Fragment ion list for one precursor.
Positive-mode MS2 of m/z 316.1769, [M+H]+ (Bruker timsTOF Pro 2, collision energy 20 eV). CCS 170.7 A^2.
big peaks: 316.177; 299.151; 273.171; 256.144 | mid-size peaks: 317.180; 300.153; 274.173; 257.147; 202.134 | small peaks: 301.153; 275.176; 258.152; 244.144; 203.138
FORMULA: C16H21N5O2
SMILES: NC(=O)NCCC(=O)N1CCC(c2nc3ccccc3[nH]2)CC1
